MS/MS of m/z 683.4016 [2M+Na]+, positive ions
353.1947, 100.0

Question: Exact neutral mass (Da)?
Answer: 330.2056
Question: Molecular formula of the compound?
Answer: C18H26N4O2
Question: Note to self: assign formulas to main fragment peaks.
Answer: 353.1947 C18H26N4NaO2+
Question: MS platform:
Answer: Bruker timsTOF Pro 2
Question: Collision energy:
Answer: 60 eV
Question: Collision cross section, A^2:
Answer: 263.0
